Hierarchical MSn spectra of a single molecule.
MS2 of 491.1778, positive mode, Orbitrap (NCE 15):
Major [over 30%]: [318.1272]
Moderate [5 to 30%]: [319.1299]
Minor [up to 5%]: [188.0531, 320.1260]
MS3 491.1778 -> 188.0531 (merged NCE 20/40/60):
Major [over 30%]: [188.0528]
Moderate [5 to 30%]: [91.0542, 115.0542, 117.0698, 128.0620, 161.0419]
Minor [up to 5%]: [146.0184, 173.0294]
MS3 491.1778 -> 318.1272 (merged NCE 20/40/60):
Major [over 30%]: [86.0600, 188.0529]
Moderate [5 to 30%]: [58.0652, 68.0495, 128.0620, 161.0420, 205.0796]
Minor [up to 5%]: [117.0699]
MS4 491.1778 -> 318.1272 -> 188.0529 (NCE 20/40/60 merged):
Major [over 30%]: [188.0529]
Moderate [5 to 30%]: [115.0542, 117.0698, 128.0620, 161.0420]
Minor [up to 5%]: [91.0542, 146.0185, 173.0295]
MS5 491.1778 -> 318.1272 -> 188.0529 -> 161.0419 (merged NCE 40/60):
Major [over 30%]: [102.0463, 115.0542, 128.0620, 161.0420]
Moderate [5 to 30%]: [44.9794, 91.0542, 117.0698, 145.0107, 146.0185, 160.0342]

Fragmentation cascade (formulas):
C23H31N4O4S2+ -(C12H21N3O4S)-> C11H10NS+
C23H31N4O4S2+ -(C7H11NO2S)-> C16H20N3O2S+ -(C5H10N2O2)-> C11H10NS+ -(CHN)-> C10H9S+
- What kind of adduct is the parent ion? [M+H]+
- What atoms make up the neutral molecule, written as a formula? C23H30N4O4S2
- Structure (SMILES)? CC(=O)NC(C(=O)N1CC(O)CC1C(=O)NCc1ccc(-c2scnc2C)cc1)C(C)(C)S
